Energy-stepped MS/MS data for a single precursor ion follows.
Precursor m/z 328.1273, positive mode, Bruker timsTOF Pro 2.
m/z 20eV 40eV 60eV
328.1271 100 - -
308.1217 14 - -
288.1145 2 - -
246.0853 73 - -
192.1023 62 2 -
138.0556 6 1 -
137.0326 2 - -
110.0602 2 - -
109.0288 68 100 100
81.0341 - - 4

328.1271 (C15H17F3N3O2+) is most intense at low collision energy but is overtaken by 109.0288 (C6H5O2+) at high collision energy.
Q: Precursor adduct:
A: [M+H]+
Q: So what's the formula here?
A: C15H16F3N3O2
Q: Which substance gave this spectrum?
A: 1-(3-methylfuran-2-carbonyl)-4-[3-(trifluoromethyl)-1H-pyrazol-1-yl]piperidine
Q: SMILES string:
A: Cc1ccoc1C(=O)N1CCC(n2ccc(C(F)(F)F)n2)CC1
